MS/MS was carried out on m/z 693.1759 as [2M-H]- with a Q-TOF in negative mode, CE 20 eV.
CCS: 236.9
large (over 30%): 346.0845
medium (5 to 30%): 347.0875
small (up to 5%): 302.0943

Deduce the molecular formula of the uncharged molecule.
C16H14FN3O5
Note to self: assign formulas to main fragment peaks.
346.0845 C16H13FN3O5-
Name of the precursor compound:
5-({[2-fluoro-5-(2-oxoimidazolidin-1-yl)phenyl]formamido}methyl)furan-2-carboxylic acid
In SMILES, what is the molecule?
O=C(O)c1ccc(CNC(=O)c2cc(N3CCNC3=O)ccc2F)o1
